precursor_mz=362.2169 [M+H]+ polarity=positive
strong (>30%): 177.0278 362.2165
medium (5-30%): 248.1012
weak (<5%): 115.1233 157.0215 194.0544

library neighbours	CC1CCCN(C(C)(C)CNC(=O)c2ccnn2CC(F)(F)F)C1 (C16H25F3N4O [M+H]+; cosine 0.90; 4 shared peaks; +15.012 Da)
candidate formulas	C18H30ClF2N3 (0.0 ppm), C16H26F3N5O (+1.9 ppm), C16H29F2N5S (-4.3 ppm), C15H30F3NO5 (+5.6 ppm); 27 CHNOPSFCl formulas within 10 ppm
formula	C16H26F3N5O
groups	amide; tertiary amine; piperazine; pyrazole; trifluoromethyl
smiles	CCN1CCN(CC(C)CNC(=O)c2cnn(CC(F)(F)F)c2)CC1
name	N-[3-(4-ethylpiperazin-1-yl)-2-methylpropyl]-1-(2,2,2-trifluoroethyl)-1H-pyrazole-4-carboxamide
instrument	Bruker timsTOF Pro 2
collision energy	20/40/60 eV combined
ccs	186.6
